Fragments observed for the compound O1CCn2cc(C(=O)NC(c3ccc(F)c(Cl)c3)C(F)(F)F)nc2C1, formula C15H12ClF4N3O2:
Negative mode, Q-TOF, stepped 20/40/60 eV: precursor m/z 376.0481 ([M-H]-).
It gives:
# 5–30 %
280.009 [C12H5ClF2N3O-], 376.048 [C15H11ClF4N3O2-], 258.023 [C13H6ClFN3-], 308.004 [C13H5ClF2N3O2-], 286.019, 293.016
# > 30 %
336.036 [C15H9ClF2N3O2-], 306.026
CCS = 187.2
